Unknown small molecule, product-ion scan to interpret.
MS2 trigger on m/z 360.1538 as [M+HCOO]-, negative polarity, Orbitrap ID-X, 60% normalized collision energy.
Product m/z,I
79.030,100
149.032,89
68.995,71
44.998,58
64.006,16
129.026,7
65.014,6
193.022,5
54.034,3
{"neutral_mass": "315.1558", "formula": "C15H20F3N3O", "rdbe": "6", "smiles": "CC(NC(=O)c1cc(C(F)(F)F)nn1C)C1CC2CCC1C2"}
